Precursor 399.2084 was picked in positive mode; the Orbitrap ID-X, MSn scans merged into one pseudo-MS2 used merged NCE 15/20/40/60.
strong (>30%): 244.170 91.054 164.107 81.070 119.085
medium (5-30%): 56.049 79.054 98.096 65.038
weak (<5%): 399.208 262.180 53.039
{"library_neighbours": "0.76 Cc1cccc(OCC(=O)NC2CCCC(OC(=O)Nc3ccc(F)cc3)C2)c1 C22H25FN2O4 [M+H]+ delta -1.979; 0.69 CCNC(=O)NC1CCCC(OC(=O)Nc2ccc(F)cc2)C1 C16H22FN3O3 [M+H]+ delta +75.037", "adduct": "[M+H]+", "neutral_mass": "398.2006", "formula": "C23H27FN2O3", "fragments": "244.170 C16H22NO+, 164.107 C10H14NO+, 119.085 C9H11+, 91.054 C7H7+, 81.070 C6H9+", "diagnostic_ions": "91.054 = benzyl/tropylium", "groups": "amide, carbamate, benzene ring, aryl fluoride", "smiles": "CCC(C(=O)NC1CCCC(OC(=O)Nc2ccc(F)cc2)C1)c1ccccc1"}
